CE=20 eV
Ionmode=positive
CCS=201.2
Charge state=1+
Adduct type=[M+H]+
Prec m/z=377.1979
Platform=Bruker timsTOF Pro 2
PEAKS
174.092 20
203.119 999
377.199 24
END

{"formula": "C22H24N4O2", "fragments": "203.119 C12H15N2O+", "name": "N-(2-{[3-(4-ethylphenyl)-1,2,4-oxadiazol-5-yl]methyl}-1,2,3,4-tetrahydroisoquinolin-5-yl)acetamide", "smiles": "CCc1ccc(-c2noc(CN3CCc4c(cccc4NC(C)=O)C3)n2)cc1"}
